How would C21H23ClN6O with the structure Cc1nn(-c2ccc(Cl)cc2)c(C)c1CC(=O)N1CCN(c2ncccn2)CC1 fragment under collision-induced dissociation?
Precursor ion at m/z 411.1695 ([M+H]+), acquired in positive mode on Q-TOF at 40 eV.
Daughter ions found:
strong (>30%): 219.0688 [C12H12ClN2+]
medium (5-30%): 165.1138 [C8H13N4+] 122.0716 [C6H8N3+]
weak (<5%): 411.1673 [C21H24ClN6O+] 247.0635 [C13H12ClN2O+] 178.0417
CCS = 210.4
